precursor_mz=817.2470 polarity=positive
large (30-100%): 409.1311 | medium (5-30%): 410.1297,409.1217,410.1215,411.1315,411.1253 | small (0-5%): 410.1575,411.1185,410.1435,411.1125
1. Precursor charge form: [2M+H]+
2. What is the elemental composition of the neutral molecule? C16H20N6O5S
3. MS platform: Bruker timsTOF Pro 2
4. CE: 20 eV
